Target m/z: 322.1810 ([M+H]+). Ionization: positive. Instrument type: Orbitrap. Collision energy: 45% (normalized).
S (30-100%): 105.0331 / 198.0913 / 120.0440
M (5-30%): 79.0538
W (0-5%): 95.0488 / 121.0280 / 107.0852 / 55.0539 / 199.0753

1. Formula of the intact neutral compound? C21H23NO2
2. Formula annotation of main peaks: 198.0913 C13H12NO+, 120.0440 C7H6NO+, 105.0331 C7H5O+, 95.0488 C6H7O+, 79.0538 C6H7+
3. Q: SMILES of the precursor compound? C1CCC(CCC(=O)Nc2ccc(C(=O)c3ccccc3)cc2)C1
